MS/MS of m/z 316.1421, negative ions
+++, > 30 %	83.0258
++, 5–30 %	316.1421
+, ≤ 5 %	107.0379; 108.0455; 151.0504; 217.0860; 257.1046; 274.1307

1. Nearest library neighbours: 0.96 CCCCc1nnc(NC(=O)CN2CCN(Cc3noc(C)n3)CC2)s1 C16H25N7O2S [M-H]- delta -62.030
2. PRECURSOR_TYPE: [M-H]-
3. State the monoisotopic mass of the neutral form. 317.1488
4. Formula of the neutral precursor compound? C15H19N5O3
5. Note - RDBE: 9
6. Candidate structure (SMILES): Cc1nc(CN2CCN(C(=O)c3cncc(C)c3O)CC2)no1
7. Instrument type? Bruker timsTOF Pro 2
8. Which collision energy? 20/40/60 eV combined
9. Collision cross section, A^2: 180.5
